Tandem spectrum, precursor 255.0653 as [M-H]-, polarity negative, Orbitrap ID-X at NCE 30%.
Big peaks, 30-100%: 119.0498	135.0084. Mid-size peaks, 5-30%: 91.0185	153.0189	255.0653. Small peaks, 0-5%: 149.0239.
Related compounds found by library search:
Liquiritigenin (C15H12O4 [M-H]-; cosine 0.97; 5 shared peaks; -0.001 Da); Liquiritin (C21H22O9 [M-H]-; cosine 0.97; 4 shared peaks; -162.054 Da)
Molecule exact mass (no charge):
256.0736
Deduce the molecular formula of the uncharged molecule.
C15H12O4
Which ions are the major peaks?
135.0084 C7H3O3-, 119.0498 C8H7O-, 91.0185 C6H3O-
What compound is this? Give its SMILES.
O=C(C=Cc1ccc(O)cc1)c1ccc(O)cc1O
Common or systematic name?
isoliquiritigenin
